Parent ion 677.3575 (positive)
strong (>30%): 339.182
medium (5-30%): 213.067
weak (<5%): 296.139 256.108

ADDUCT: [2M+H]+
FORMULA: C19H22N4O2
FRAGMENTS: 339.182 C19H23N4O2+; 296.139 C17H18N3O2+; 213.067 C12H9N2O2+
SMILES: O=C(c1cccc(-c2noc(C3CC3)n2)c1)N1CCN(C2CC2)CC1
INSTRUMENT: Bruker timsTOF Pro 2
COLLISION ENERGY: 40 eV
CCS: 272.8
